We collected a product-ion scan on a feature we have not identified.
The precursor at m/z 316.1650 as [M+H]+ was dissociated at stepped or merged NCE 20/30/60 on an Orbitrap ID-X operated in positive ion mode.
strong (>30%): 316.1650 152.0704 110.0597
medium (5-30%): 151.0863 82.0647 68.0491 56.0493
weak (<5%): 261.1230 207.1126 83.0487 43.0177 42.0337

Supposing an [M+H]+ ion, M works out to 316.1650 - 1.0073 = 315.1577 Da.
5 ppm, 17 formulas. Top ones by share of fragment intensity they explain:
C12H22ClN7O +0.9 ppm, 79%
C11H22N7O2P +1.5 ppm, 98%
C17H21N3O3 -1.8 ppm, 100%
C10H18FN9O2 +3.1 ppm, 98%
C10H21N9OS -4.0 ppm, 76%
Fragment-based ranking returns C17H21N3O3; error = -1.8 ppm, RDBE = 9.
My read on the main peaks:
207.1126 C11H15N2O2+, loss of C6H7NO
152.0704 C8H10NO2+, loss of C9H12N2O
151.0863 C8H11N2O+, loss of C9H11NO2
110.0597 C6H8NO+, loss of C11H14N2O2
82.0647 C5H8N+, loss of C12H14N2O3
68.0491 C4H6N+, loss of C13H16N2O3
56.0493 C3H6N+, loss of C14H16N2O3
43.0177 C2H3O+, loss of C15H19N3O2
Explained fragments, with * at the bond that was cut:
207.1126 *C1CN(C(=O)CCc2c(C)noc2C)C1
152.0704 *C(=O)CCc1c(C)noc1C
151.0863 *c1cc(OC2CN(*)C2)ccn1
110.0597 *Cc1c(C)noc1C
Name: 3-(3,5-dimethyl-1,2-oxazol-4-yl)-1-{3-[(2-methylpyridin-4-yl)oxy]azetidin-1-yl}propan-1-one; Formula: C17H21N3O3; SMILES: C1(Oc2ccnc(C)c2)CN(C(=O)CCc2c(C)noc2C)C1
